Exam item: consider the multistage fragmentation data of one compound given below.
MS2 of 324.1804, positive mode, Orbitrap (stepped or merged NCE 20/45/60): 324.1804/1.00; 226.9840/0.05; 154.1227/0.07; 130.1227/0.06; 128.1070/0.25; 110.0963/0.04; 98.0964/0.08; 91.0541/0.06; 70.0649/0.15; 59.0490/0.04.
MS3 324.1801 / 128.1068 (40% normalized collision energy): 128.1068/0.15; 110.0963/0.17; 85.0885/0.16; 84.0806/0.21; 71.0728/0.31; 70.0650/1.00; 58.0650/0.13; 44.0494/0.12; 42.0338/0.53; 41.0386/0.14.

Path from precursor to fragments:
C17H26NO5+, minus C10H12O4 gives C7H14NO+
ADDUCT: [M+H]+
FORMULA: C17H25NO5
SMILES: CC1CN(CC(O)COc2ccc(C(=O)OC)cc2)CC(C)O1
